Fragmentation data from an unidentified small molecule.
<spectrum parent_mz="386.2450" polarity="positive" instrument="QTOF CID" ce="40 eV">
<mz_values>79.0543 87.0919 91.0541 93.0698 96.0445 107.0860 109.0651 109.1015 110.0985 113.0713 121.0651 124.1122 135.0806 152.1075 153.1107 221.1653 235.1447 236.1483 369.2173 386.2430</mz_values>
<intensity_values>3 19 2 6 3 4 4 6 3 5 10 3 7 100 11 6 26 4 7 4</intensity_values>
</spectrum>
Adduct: [M+H]+
Formula: C22H31N3O3
Groups: amide; methoxy; secondary amine; benzene ring; piperidine; piperazine; pyrrolidine
Smiles: COc1cccc(CC(=O)N2CCN(C(=O)CC3CC4CCC(C3)N4)CC2)c1
